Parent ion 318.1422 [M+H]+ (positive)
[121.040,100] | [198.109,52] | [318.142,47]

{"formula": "C17H17F2N3O", "smiles": "O=C(Nc1cccnc1)N1CCC(c2ccc(F)c(F)c2)CC1", "instrument": "Bruker timsTOF Pro 2", "collision_energy": "20 eV", "ccs": "182.6"}
